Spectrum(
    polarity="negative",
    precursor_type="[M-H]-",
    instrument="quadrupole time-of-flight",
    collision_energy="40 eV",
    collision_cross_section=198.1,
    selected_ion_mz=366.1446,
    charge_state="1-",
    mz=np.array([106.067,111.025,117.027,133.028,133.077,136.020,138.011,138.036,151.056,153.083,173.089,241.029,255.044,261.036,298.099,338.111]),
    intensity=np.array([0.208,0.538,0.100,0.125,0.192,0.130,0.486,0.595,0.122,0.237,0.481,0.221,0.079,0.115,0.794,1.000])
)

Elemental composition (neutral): C18H20F3N3O2. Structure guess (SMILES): C1COc2c(F)cccc2C1NC(=O)c1cnn(CC(C)C)c1C(F)F.
